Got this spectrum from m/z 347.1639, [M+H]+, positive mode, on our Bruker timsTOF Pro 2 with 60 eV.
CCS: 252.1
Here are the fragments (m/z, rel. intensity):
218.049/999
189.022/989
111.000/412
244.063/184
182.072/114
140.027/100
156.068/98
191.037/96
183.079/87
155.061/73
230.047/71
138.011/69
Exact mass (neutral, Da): 346.1560. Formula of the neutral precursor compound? C18H23ClN4O. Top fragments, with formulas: 244.063 C13H11ClN3+, 218.049 C11H9ClN3+, 189.022 C10H6ClN2+, 182.072 C11H8N3+, 111.000 C6H4Cl+. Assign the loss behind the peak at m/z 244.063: C5H13NO. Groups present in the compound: alcohol, tertiary amine, benzene ring, piperidine, aryl chloride. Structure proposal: CN(CCO)C1CCN(c2ccc(-c3ccccc3Cl)nn2)CC1.
